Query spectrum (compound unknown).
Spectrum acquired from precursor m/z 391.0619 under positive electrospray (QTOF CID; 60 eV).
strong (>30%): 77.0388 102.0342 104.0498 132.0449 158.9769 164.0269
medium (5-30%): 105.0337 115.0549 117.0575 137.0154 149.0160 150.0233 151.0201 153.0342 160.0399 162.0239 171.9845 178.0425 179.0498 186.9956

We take [M+H]+, so the intact neutral weighs 391.0619 - 1.0073 = 390.0546 Da.
Note: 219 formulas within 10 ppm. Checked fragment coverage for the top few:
C15H11FN6O4S -0.1 ppm, 100%
C12H16Cl2N8OS +0.4 ppm, 100%
C13H13F3N6OS2 +0.5 ppm, 100%
C15H17ClF2N4S2 -1.3 ppm, 100%
C19H16Cl2N2O3 +2.1 ppm, 100%
Parsimony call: C19H16Cl2N2O3 (+2.1 ppm, RDBE 12) beats C15H11FN6O4S, which covers the fragments equally but needs more heteroatom kinds.
MS2 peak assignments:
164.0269 C9H7ClN+, loss of C10H10ClNO3
158.9769 C7H5Cl2+, loss of C12H12N2O3
132.0449 C8H6NO+, loss of C11H11Cl2NO2
104.0498 C7H6N+, loss of C12H11Cl2NO3
77.0388 C6H5+, loss of C13H12Cl2N2O3; phenyl
Product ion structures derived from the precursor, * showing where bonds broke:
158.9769 *C(*)c1ccc(Cl)c(Cl)c1
132.0449 *Cc1noc2ccccc12
Record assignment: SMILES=O=C(Cc1noc2ccccc12)N1CCOC(c2ccc(Cl)c(Cl)c2)C1; formula=C19H16Cl2N2O3
